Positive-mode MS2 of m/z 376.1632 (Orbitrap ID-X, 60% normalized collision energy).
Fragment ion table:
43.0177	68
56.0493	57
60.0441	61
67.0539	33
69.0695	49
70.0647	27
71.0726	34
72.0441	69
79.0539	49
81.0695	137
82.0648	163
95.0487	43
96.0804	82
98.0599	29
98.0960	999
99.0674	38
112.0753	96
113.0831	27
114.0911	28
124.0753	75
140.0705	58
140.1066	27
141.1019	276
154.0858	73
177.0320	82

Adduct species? [M+H]+
Which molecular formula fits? C17H21F4N3O2
Output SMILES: CC(=O)NCC1CCN(C(=O)NCc2ccc(F)cc2C(F)(F)F)CC1
